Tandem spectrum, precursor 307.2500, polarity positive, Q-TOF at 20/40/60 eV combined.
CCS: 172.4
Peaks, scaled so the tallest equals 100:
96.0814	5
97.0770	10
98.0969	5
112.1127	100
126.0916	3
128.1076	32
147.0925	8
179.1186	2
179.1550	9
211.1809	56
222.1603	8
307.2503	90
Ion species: [M+H]+
Neutral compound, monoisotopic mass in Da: 306.2420
Write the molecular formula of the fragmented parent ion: C17H31N4O+
Which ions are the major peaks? 222.1603 C12H20N3O+, 211.1809 C12H23N2O+, 179.1550 C11H19N2+, 147.0925 C9H11N2+, 128.1076 C7H14NO+, 112.1127 C7H14N+, 97.0770 C5H9N2+, 96.0814 C6H10N+
Note: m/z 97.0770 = C5H9N2+
Neutral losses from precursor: C5H11N (piperidine) to 222.1603
What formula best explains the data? C17H30N4O
Sum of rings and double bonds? 5
What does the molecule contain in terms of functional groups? methoxy; tertiary amine; piperidine; pyrrolidine; imidazole
Proposed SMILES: C1C(OC)CN(CCN2CCCCC2)C1c1nc(C)c(C)[nH]1
What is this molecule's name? 1-{2-[(2S,4R)-2-(4,5-dimethyl-1H-imidazol-2-yl)-4-methoxypyrrolidin-1-yl]ethyl}piperidine
